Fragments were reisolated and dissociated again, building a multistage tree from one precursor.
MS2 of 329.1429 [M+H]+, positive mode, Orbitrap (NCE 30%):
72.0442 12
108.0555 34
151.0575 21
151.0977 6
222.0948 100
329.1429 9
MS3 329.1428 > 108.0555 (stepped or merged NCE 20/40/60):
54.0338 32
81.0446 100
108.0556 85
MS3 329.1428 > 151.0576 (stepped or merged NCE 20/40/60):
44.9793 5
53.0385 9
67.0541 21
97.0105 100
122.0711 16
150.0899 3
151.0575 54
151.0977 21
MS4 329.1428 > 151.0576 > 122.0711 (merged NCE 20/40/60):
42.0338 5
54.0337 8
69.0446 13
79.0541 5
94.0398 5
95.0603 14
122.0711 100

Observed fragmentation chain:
C17H21N4OS+ -(C12H15NOS)-> C5H6N3+
C17H21N4OS+ -(C8H10N4O)-> C9H11S+
Q: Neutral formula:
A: C17H20N4OS
Q: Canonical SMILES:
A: O=C(NCCn1ccn2nccc12)C1(c2cccs2)CCCC1
